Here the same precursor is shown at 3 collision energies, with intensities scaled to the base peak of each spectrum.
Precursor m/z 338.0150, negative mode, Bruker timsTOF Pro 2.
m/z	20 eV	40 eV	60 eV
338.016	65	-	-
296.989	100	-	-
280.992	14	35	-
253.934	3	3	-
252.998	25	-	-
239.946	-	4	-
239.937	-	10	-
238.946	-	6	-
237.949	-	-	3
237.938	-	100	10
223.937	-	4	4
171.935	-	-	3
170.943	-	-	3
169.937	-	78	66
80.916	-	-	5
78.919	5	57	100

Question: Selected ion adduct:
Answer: [M-H]-
Question: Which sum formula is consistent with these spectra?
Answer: C13H14BrN3O3
Question: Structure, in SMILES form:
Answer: Cc1nonc1NC(=O)c1cc(Br)cc(OC(C)C)c1
